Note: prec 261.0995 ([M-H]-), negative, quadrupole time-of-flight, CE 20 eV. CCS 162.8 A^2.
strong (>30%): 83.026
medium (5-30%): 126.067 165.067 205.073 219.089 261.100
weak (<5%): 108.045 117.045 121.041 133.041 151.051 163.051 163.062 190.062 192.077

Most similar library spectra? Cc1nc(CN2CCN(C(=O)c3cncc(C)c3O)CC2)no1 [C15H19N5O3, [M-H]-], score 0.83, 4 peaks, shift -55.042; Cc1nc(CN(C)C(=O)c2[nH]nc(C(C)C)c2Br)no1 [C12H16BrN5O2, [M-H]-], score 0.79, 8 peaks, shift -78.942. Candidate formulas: C12H14N4O3 (+0.7 ppm), C10H16F2N4S (+1.5 ppm), C9H15FN4O4 (-3.7 ppm), C7H14F4N4O2 (+5.7 ppm), C6H16F2N4O5 (-8.0 ppm); 16 CHNOPSFCl formulas within 10 ppm. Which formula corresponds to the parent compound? C12H14N4O3. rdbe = 8. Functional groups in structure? amide, pyridine. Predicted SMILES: Cc1nc(CN(C)C(=O)c2cncc(C)c2O)no1.
